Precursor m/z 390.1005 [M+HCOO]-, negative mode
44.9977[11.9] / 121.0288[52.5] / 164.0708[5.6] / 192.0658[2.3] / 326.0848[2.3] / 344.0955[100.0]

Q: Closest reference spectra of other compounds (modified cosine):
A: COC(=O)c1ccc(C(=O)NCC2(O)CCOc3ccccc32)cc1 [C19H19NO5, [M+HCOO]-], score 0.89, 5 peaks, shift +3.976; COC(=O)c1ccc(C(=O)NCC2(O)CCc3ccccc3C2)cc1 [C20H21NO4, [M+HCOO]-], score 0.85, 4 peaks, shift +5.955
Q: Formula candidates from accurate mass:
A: C15H17F2NO6 (-0.3 ppm), C18H19NO4S (-3.4 ppm), C15H21Cl2N3O2 (+3.5 ppm), C16H13F2N5O2 (-4.2 ppm); 38 CHNOPSFCl formulas within 5 ppm
Q: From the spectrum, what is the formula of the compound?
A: C18H19NO4S
Q: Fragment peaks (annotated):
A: 344.0955 C18H18NO4S-; 121.0288 C7H5O2-; 44.9977 CHO2-
Q: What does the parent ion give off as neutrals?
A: CH2O2 (formic acid from the adduct) to 344.0955
Q: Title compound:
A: methyl 4-{[(4-hydroxy-4,5,6,7-tetrahydro-1-benzothiophen-4-yl)methyl]carbamoyl}benzoate
Q: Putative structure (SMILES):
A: c12sccc1C(O)(CNC(=O)c1ccc(C(=O)OC)cc1)CCC2
Q: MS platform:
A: Orbitrap ID-X
Q: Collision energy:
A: stepped or merged NCE 15/20/60
